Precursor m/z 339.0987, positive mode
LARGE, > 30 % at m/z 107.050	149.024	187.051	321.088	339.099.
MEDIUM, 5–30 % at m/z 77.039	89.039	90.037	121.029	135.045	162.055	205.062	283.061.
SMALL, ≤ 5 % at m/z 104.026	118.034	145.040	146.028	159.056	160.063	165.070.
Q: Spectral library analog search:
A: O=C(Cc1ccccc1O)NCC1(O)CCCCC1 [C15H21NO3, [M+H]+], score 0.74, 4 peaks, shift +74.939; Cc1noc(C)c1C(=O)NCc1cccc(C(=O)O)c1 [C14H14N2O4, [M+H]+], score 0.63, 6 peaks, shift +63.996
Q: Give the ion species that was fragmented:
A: [M+H]+
Q: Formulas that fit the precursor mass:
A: C13H17F3N2O3S (+0.7 ppm), C18H14N2O5 (+3.4 ppm), C21H19ClS (+5.4 ppm); 94 CHNOPSFCl formulas within 10 ppm
Q: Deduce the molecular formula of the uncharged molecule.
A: C18H14N2O5
Q: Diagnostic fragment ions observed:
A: 77.039 = phenyl
Q: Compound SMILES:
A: Cc1nnc(-c2ccc(C(=O)OCc3ccc(C(=O)O)cc3)cc2)o1
Q: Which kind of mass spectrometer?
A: Bruker timsTOF Pro 2
Q: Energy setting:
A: stepped 20/40/60 eV
Q: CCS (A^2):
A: 192.4
